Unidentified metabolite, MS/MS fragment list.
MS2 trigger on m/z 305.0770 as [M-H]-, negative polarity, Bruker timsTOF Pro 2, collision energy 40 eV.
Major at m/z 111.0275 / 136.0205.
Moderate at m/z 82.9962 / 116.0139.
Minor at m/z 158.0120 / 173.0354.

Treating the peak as [M-H]- leaves a neutral of 305.0770 + 1.0073 = 306.0843 Da.
Considering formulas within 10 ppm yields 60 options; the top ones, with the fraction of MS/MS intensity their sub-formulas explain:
C8H15FN8S2 -0.8 ppm, 100%
C15H15FN2O2S +1.5 ppm, 100%
C15H18N2OS2 -5.8 ppm, 100%
C8H12F2N8OS +6.5 ppm, 100%
Product-ion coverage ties C15H15FN2O2S with C8H15FN8S2; formula assigned as C15H15FN2O2S (+1.5 ppm, RDBE 9).
Formulas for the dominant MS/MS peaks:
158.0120 C8H2N2O2-, loss of C7H12FS
136.0205 C7H3FNO-, loss of C8H11NOS
116.0139 C7H2NO-, loss of C8H12FNOS
111.0275 C6H7S-, loss of C9H7FN2O2
82.9962 C4H3S-, loss of C11H11FN2O2
Fragment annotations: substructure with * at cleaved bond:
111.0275 *c1sccc1CC
82.9962 *c1ccsc1*
Record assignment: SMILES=CCc1ccsc1C(=O)Nc1ccc(F)c(C(=O)NC)c1; formula=C15H15FN2O2S
